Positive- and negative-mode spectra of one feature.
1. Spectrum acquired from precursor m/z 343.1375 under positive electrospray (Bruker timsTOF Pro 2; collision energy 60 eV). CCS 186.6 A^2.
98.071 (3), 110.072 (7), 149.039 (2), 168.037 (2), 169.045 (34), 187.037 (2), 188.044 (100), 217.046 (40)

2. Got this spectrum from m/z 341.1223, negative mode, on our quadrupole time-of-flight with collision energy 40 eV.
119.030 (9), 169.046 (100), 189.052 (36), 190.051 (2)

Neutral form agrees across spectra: 342.1302 from 343.1375 as [M+H]+, 342.1296 from 341.1223 as [M-H]-.
- Proposed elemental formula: C18H16F2N4O
- Give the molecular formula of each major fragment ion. from the [M+H]+ precursor, 217.046 C13H7F2O+, 188.044 C12H6F2+, 169.045 C12H6F+, 110.072 C5H8N3+
- Identify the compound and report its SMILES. Cc1nnc(CNC(=O)c2ccc(-c3ccc(F)cc3)cc2F)n1C
- Can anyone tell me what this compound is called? N-[(4,5-dimethyl-4H-1,2,4-triazol-3-yl)methyl]-3,4'-difluoro-[1,1'-biphenyl]-4-carboxamide
